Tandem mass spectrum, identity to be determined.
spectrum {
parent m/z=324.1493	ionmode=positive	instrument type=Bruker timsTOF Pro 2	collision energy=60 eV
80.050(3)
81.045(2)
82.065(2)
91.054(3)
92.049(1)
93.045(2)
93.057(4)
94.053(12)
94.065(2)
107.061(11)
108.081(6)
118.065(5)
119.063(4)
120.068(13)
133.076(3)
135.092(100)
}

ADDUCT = [M+H]+
FORMULA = C14H21N5O2S
SMILES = c12nc(CNS(=O)(=O)c3cn(C(C)C)cn3)cn1CCCC2
